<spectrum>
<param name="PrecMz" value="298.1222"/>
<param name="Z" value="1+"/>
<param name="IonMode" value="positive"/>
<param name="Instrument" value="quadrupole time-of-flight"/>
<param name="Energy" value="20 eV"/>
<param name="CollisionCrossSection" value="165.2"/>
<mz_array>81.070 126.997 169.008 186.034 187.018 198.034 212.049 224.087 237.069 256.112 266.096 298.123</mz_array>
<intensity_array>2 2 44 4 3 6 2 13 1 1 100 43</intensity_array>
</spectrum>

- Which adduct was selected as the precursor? [M+H]+
- Molecular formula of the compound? C13H19N3O3S
- Which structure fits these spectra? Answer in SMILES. COC1CCCN(C(=O)c2csc(NC(C)=O)n2)CC1
- What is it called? N-[4-(4-methoxyazepane-1-carbonyl)-1,3-thiazol-2-yl]acetamide
